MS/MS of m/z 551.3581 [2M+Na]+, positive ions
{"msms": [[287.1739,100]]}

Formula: C15H24N2O2
The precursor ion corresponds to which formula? C30H48N4NaO4+
What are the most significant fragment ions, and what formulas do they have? 287.1739 C15H24N2NaO2+
MS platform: Bruker timsTOF Pro 2
Collision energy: 20 eV
CCS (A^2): 252.3
